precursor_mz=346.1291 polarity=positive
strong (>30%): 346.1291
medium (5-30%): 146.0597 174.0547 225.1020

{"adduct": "[M+H]+", "candidate_formulas": "C12H25Cl2N3O4 (-1.1 ppm), C11H25ClFN5S2 (-1.7 ppm), C19H15N5O2 (-2.2 ppm); 33 CHNOPSFCl formulas within 5 ppm", "formula": "C19H15N5O2", "fragments": "225.1020 C14H13N2O+", "smiles": "n1ccc2ccccc2c1C(=O)N1CCC(Oc2nccnc2C#N)C1", "instrument": "Orbitrap ID-X", "collision_energy": "20% (normalized)"}
